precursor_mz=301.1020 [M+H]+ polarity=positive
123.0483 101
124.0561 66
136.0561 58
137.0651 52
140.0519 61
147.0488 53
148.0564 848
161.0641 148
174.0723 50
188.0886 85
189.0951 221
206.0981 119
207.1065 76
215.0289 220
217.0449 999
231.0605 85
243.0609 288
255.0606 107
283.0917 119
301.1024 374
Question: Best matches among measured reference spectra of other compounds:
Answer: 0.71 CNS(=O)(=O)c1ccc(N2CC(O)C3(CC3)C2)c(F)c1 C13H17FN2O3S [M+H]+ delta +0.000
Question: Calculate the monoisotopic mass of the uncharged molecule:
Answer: 300.0944
Question: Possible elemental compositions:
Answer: C13H17FN2O3S (+1.1 ppm), C9H16N8S2 (+2.6 ppm), C13H12N6O3 (-7.9 ppm); 48 CHNOPSFCl formulas within 10 ppm
Question: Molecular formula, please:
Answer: C13H17FN2O3S
Question: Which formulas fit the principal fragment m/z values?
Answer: 283.0917 C13H16FN2O2S+, 255.0606 C11H12FN2O2S+, 243.0609 C10H12FN2O2S+, 217.0449 C8H10FN2O2S+, 215.0289 C8H8FN2O2S+, 206.0981 C12H13FNO+, 188.0886 C12H11FN+, 148.0564 C9H7FN+
Question: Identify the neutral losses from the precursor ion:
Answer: H2O (water) to 283.0917
Question: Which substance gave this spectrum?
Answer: 3-fluoro-N-methyl-4-{8-oxa-3-azabicyclo[3.2.1]octan-3-yl}benzene-1-sulfonamide
Question: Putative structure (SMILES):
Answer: CNS(=O)(=O)c1ccc(N2CC3CCC(C2)O3)c(F)c1
Question: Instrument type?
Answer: Bruker timsTOF Pro 2
Question: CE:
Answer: 40 eV
Question: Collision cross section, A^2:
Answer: 167.6
